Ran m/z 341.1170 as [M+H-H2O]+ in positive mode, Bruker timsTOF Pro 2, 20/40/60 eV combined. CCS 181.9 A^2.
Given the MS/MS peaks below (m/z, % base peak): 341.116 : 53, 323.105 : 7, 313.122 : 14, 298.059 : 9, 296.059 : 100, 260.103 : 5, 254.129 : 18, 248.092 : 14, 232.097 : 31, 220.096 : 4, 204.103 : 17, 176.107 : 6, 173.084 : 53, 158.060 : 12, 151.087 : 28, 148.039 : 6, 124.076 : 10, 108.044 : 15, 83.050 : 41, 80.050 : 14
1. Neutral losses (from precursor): C2H7N (dimethylamine or ethylamine) to 296.059
2. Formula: C15H22N2O6S
3. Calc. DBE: 6
4. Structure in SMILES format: CN(C)S(=O)(=O)c1ccc(O)c(NC(=O)CC(C)(C)CC(=O)O)c1
